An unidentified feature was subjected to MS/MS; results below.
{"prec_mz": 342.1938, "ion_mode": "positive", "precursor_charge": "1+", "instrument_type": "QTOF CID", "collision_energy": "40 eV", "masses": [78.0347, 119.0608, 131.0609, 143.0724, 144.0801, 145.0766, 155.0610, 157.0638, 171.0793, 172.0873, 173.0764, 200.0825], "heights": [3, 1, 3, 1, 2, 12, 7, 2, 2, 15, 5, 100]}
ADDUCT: [M+H]+
NEUTRAL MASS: 341.1852
PRECURSOR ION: C18H24N5O2+
FORMULA: C18H23N5O2
RDBE: 10
NAME: 1-[5-ethyl-1-(pyridin-2-yl)-1H-pyrazole-4-carbonyl]-N-methylpiperidine-3-carboxamide
SMILES: CCc1c(C(=O)N2CCCC(C(=O)NC)C2)cnn1-c1ccccn1
